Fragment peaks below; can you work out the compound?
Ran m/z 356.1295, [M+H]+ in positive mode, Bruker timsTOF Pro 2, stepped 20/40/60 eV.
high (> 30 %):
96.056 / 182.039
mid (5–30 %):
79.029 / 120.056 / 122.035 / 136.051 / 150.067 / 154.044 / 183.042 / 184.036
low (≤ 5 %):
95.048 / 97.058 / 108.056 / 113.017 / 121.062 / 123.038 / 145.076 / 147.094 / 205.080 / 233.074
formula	C16H17N7OS
groups	amide; thioether; benzene ring; pyrimidine
smiles	Cc1ccc(-n2nnnc2SC(C)C(=O)Nc2ncccn2)c(C)c1
